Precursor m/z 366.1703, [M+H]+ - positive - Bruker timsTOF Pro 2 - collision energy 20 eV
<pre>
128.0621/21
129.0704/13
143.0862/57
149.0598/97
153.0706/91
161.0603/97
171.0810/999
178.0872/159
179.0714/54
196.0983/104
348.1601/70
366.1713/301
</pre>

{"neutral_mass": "365.1627", "formula": "C22H23NO4", "fragments": "196.0983 C10H14NO3+, 178.0872 C10H12NO2+, 171.0810 C12H11O+, 161.0603 C10H9O2+, 149.0598 C9H9O2+", "smiles": "COc1cc(C(=O)O)ccc1CCNC(=O)C1CC12CCc1ccccc12"}
